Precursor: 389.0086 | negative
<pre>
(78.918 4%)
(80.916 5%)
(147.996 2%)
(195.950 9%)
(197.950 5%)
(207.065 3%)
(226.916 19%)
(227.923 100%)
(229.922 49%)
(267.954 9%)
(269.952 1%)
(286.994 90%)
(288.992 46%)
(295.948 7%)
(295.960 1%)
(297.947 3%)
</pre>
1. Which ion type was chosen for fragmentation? [M-H]-
2. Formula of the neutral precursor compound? C16H15BrN4OS
3. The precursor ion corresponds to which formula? C16H14BrN4OS-
4. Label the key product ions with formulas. 295.948 C10H7BrN3OS-; 267.954 C9H7BrN3S-; 227.923 C6H3BrN3S-; 195.950 C6H3BrN3-; 78.918 Br-
5. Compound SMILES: CCC(Sc1nc2cc(Br)cnc2[nH]1)C(=O)Nc1ccccc1
6. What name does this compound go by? 2-({6-bromo-3H-imidazo[4,5-b]pyridin-2-yl}sulfanyl)-N-phenylbutanamide
7. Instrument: Bruker timsTOF Pro 2
8. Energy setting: 40 eV
9. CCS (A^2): 182.4
